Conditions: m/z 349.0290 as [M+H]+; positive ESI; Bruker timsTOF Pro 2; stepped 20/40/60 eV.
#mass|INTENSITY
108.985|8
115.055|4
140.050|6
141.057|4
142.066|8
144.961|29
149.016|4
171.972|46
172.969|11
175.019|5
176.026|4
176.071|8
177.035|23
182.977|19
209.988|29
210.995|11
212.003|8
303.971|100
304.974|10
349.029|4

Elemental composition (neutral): C12H14Cl2N4O2S. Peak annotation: 303.971 C10H8Cl2N3O2S+; 108.985 C6H2Cl+. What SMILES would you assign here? CN(C)S(=O)(=O)CCc1cn(-c2cccc(Cl)c2Cl)nn1.
